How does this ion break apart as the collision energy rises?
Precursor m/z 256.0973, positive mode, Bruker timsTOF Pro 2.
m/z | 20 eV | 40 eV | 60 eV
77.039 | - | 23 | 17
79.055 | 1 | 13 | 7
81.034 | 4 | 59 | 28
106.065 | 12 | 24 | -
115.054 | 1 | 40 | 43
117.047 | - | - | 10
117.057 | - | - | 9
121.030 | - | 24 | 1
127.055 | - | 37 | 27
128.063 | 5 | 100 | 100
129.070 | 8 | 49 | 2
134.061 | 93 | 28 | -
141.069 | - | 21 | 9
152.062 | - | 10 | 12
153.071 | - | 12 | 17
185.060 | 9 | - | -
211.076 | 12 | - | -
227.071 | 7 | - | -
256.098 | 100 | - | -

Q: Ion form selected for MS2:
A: [M+H-NH3]+
Q: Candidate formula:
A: C15H16N2O3
Q: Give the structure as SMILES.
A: NC(=O)c1cccc(CNC(=O)CCc2ccco2)c1
